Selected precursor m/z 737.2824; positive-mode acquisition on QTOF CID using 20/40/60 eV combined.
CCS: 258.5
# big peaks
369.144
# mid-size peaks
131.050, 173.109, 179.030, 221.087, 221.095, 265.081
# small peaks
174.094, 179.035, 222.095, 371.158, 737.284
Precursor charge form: [2M+H]+
What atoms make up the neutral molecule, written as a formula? C20H20N2O5
Major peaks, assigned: 369.144 C20H21N2O5+; 173.109 C11H13N2+; 131.050 C9H7O+
Please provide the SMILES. O=C(O)COc1cccc(C(=O)N2CCNC(=O)CC2c2ccccc2)c1
